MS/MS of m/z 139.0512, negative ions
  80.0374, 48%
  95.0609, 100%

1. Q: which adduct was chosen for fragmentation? [M-H]-
2. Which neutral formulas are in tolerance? C6H8N2O2 (-0.7 ppm)
3. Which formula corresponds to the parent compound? C6H8N2O2
4. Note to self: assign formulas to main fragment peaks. 95.0609 C5H7N2-, 80.0374 C4H4N2-
5. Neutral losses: CO2 (carbon dioxide) to 95.0609
6. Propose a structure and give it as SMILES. CCc1ncc(C(=O)O)[nH]1
7. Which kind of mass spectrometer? Orbitrap ID-X
8. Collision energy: 30% (normalized)
